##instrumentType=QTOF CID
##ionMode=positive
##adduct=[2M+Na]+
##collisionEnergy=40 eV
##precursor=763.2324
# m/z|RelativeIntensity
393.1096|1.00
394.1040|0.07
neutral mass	370.1199
formula	C16H22N2O6S
precursor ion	C32H44N4NaO12S2+
